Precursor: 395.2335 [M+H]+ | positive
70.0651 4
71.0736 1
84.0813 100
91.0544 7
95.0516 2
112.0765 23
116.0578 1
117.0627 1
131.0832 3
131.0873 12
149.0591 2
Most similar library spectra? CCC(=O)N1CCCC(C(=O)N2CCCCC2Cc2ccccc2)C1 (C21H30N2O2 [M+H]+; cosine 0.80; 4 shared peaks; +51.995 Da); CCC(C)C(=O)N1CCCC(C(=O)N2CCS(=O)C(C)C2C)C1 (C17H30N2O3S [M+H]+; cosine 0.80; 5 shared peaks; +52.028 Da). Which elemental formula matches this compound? C24H30N2O3. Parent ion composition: C24H31N2O3+. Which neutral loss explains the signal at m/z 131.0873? C14H20N2O3. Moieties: amide; methoxy; secondary amine; benzene ring; pyrrolidine. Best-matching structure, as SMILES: COc1cc(CNC2CCCc3ccccc32)ccc1OCC(=O)N1CCCC1. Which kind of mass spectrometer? Bruker timsTOF Pro 2. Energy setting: 60 eV. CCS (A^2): 154.8.
